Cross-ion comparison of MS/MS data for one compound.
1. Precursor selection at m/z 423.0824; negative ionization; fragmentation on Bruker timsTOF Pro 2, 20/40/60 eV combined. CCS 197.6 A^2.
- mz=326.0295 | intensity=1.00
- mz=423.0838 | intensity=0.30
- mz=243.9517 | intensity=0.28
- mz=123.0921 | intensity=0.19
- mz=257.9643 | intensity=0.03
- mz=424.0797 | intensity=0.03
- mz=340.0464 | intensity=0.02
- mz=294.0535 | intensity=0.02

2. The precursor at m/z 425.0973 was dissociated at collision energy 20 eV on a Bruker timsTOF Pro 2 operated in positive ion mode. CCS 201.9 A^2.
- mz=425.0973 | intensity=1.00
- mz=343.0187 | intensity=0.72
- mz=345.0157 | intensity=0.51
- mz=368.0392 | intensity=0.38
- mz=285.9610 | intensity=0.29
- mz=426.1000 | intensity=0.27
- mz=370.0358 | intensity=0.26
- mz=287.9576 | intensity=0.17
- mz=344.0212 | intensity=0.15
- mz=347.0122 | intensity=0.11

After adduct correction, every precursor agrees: 424.0897 from 423.0824 as [M-H]-, 424.0900 from 425.0973 as [M+H]+.
{"formula": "C19H22Cl2N4OS", "fragments": "from the [M-H]- precursor, 326.0295 C14H14Cl2N3S-, 243.9517 C8H4Cl2N3S-", "smiles": "n1nc(-c2ccc(Cl)cc2Cl)n(C2CCCCC2)c1SCC(=O)NC1CC1"}
